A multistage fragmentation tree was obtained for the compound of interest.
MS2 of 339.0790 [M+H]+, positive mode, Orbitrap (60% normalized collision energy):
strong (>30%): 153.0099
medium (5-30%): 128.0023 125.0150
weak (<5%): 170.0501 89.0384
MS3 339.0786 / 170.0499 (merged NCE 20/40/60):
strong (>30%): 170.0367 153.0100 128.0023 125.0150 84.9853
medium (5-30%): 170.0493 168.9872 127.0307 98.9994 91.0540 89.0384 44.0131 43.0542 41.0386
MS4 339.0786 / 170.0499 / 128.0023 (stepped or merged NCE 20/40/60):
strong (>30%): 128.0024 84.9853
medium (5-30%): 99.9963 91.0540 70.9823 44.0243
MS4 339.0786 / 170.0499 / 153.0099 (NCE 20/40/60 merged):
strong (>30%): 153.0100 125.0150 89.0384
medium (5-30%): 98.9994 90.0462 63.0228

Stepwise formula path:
C13H16ClN6OS+, minus C8H8ClNO gives C5H8N5S+, minus C3H6 gives C2H2N5S+
C13H16ClN6OS+, minus C8H8ClNO gives C5H8N5S+, minus CH5 gives C4H3N5S+
{"formula": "C13H15ClN6OS", "smiles": "S=C(NC(=O)c1ccc(C)cc1Cl)Nc1nnn(CCC)n1"}
